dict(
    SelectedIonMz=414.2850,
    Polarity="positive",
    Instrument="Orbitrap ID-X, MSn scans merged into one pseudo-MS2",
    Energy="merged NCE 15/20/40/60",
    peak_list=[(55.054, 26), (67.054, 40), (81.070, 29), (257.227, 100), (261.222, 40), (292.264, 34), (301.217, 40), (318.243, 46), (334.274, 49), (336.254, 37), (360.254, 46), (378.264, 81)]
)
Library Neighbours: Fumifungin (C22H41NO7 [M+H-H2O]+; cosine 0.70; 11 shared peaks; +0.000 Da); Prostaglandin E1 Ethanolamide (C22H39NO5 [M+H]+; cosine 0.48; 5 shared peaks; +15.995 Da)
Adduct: [M+H-H2O]+
Formula: C22H41NO7
Np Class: Fatty acids; Sphingolipids; Sphingoid bases
Groups: carboxylic acid, amide, alcohol
Smiles: CCCCCCC(O)CCCCCCC=CC(O)C(O)C(O)C(NC(C)=O)C(=O)O
Name: Sphingofungin D
Reported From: Aspergillus fumigatus
